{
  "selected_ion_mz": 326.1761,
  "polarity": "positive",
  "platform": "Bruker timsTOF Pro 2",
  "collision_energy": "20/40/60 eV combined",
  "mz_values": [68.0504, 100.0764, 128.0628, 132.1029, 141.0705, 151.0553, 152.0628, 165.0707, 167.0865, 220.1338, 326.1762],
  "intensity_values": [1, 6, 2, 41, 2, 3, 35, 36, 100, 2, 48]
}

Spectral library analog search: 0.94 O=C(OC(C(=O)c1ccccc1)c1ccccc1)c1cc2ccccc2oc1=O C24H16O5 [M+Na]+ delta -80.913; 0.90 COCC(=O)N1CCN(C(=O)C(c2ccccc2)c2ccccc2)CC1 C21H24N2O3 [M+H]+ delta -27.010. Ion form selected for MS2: [M+H]+. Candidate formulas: C20H23NO3 (+3.2 ppm), C14H24N5O2P (+6.3 ppm), C13H28FN3OS2 (+9.4 ppm); 28 CHNOPSFCl formulas within 10 ppm. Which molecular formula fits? C20H23NO3. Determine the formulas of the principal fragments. 167.0865 C13H11+, 165.0707 C13H9+, 132.1029 C6H14NO2+. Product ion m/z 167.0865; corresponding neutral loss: C7H13NO3. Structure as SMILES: COC1CN(C(=O)C(c2ccccc2)c2ccccc2)CC1OC. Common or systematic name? 1-[(3R,4S)-3,4-dimethoxypyrrolidin-1-yl]-2,2-diphenylethan-1-one.
